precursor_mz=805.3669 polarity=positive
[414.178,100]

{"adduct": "[2M+Na]+", "formula": "C23H25N3O3", "fragments": "414.178 C23H25N3NaO3+", "instrument": "Bruker timsTOF Pro 2", "collision_energy": "20 eV", "ccs": "283.5"}
